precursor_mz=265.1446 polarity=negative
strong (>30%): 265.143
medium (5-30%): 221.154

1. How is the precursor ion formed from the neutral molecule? [M-H]-
2. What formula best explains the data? C15H22O4
3. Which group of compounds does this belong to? Diterpenoids
4. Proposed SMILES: CC1C(=O)CC2C3C(O)CC(C(=O)O)C12CC3(C)C
5. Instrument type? Orbitrap ID-X
6. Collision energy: NCE 20
